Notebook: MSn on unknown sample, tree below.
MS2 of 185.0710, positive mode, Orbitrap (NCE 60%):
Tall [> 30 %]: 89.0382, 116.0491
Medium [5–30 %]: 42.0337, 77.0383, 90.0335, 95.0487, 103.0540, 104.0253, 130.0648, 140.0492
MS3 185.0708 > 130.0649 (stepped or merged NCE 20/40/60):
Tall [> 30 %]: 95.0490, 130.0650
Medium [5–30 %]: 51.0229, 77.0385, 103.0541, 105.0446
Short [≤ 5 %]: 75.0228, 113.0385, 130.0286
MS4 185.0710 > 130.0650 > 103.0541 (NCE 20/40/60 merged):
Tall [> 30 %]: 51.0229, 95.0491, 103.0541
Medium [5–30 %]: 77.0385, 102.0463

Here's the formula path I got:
C11H9N2O+ -(C2HNO)-> C9H8N+ -(CHN)-> C8H7+
{"adduct": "[M+H-H2O]+", "formula": "C11H10N2O2", "name": "2-(3-methyl-1H-pyrazol-1-yl)benzoic acid", "smiles": "OC(=O)c1ccccc1-n1ccc(C)n1"}
